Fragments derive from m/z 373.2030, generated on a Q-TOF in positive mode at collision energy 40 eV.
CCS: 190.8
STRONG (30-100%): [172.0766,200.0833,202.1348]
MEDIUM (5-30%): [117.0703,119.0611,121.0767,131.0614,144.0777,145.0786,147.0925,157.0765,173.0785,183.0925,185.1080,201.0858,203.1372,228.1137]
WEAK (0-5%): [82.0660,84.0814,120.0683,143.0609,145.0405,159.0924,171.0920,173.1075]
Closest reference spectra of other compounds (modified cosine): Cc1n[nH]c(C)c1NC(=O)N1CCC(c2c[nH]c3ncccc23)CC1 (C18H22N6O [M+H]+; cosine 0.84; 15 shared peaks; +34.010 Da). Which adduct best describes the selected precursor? [M+H]+. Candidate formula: C23H24N4O. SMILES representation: Cc1ccc2[nH]c(C(=O)N3CCC(c4c[nH]c5ncccc45)CC3)cc2c1C.
